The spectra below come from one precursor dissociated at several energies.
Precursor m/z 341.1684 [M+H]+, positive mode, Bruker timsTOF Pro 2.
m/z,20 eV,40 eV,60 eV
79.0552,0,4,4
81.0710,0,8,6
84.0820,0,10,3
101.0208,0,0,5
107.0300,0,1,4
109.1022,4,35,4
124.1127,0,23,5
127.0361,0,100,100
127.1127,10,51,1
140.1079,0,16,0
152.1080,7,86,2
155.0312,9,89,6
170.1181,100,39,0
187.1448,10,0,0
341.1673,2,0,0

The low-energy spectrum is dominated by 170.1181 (C9H16NO2+), the high-energy spectrum by 127.0361 (C7H5F2+).
- Exercise: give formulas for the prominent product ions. 170.1181 C9H16NO2+, 155.0312 C8H5F2O+, 140.1079 C8H14NO+, 127.1127 C8H15O+, 127.0361 C7H5F2+, 124.1127 C8H14N+, 109.1022 C8H13+
- Neutral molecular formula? C17H22F2N2O3
- Structure, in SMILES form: O=C(NCCCC1CCCCO1)NC1COc2cc(F)cc(F)c21
- What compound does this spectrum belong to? 3-(4,6-difluoro-2,3-dihydro-1-benzofuran-3-yl)-1-[3-(oxan-2-yl)propyl]urea
